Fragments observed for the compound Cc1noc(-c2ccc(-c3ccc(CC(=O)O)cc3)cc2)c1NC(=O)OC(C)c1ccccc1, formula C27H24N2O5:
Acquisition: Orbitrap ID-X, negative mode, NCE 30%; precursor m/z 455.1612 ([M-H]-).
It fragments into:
65.9983	174	C3NO-
121.0659	376	C8H9O-
220.0764	486
246.0919	400	C17H12NO-
261.1026	614	C17H13N2O-
262.0868	149	C17H12NO2-
265.0736	442
288.0896	649
289.0974	999	C18H13N2O2-
294.0761	175
306.0760	154	C18H12NO4-
333.0868	192	C19H13N2O4-
